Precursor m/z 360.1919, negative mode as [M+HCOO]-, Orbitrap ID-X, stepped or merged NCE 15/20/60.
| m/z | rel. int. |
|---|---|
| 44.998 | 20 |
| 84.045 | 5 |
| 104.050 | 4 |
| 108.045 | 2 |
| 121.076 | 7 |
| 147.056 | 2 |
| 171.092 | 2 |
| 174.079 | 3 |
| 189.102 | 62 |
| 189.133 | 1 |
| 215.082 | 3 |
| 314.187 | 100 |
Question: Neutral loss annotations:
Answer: CH2O2 (formic acid from the adduct) to 314.187
Question: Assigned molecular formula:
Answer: C18H25N3O2
Question: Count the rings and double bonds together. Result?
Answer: 8
Question: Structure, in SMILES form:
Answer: Cc1ccc(NC(=O)NC2CCCCC2)cc1NC(=O)C1CC1
Question: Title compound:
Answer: N-(5-{[(cyclohexylamino)carbonyl]amino}-2-methylphenyl)cyclopropanecarboxamide
